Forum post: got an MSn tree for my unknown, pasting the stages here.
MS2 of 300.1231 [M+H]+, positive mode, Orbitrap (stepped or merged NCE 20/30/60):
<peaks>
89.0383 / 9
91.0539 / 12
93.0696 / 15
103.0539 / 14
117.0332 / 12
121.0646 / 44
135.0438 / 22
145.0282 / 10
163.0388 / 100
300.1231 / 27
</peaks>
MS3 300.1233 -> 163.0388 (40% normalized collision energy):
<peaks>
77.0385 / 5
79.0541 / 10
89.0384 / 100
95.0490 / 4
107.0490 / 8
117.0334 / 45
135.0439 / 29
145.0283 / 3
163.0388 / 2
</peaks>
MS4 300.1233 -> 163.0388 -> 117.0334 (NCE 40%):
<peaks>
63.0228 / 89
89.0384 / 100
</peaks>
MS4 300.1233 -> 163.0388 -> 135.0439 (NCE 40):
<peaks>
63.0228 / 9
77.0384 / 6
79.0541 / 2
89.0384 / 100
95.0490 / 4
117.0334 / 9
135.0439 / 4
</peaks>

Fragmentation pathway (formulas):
C17H18NO4+ -(C8H11NO)-> C9H7O3+ -(CH2O2)-> C8H5O+
C17H18NO4+ -(C8H11NO)-> C9H7O3+ -(CO)-> C8H7O2+
- Best-fit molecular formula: C17H17NO4
- Chemical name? n-trans-caffeoyltyramine
- Propose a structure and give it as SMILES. O=C(C=Cc1ccc(O)c(O)c1)NCCc1ccc(O)cc1
